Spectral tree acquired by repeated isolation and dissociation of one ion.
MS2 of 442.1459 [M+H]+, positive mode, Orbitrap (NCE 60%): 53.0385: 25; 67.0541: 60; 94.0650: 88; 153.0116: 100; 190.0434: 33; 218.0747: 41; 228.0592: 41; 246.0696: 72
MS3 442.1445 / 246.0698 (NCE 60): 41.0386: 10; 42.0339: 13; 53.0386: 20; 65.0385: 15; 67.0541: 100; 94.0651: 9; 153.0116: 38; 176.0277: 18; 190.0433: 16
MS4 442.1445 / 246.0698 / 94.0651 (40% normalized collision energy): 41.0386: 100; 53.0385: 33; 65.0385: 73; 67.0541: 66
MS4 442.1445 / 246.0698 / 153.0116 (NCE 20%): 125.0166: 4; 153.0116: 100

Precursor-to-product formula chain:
C22H25ClN5OS+, minus C10H13ClN2 gives C12H12N3OS+, minus C6H4N2OS gives C6H8N+
1. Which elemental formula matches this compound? C22H24ClN5OS
2. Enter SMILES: O=C(C1CCCN(c2nc3cccnc3s2)C1)N1CCN(c2cccc(Cl)c2)CC1
3. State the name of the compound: 1-(3-CHLOROPHENYL)-4-(1-{[1,3]THIAZOLO[5,4-B]PYRIDIN-2-YL}PIPERIDINE-3-CARBONYL)PIPERAZINE
